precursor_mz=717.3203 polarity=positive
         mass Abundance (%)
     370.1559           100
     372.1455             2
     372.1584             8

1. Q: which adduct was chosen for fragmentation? [2M+Na]+
2. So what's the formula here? C18H25N3O2S
3. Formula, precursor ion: C36H50N6NaO4S2+
4. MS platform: Bruker timsTOF Pro 2
5. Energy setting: 20/40/60 eV combined
6. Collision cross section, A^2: 264.9
